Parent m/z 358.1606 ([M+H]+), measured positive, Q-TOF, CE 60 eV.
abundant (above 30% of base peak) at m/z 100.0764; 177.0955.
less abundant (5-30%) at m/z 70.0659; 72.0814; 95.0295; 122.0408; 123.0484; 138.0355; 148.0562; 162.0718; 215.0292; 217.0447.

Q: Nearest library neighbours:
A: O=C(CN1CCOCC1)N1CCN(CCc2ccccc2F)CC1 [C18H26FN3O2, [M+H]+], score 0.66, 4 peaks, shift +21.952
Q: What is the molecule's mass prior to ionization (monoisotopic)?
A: 357.1522
Q: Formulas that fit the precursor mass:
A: C18H28ClNO2S (+1.1 ppm), C16H24FN3O3S (+3.0 ppm), C19H20F5N (+4.9 ppm), C9H25ClN9O2P (-6.8 ppm); 63 CHNOPSFCl formulas within 10 ppm
Q: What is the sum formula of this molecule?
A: C16H24FN3O3S
Q: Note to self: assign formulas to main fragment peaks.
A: 148.0562 C9H7FN+; 122.0408 C7H5FN+; 100.0764 C5H10NO+
Q: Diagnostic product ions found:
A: 100.0764 = methylene-morpholinium; 70.0659 = pyrrolinium (proline/pyrrolidine immonium)
Q: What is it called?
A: 3-fluoro-N-methyl-4-{3-[(morpholin-4-yl)methyl]pyrrolidin-1-yl}benzene-1-sulfonamide
Q: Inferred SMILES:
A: CNS(=O)(=O)c1ccc(N2CCC(CN3CCOCC3)C2)c(F)c1
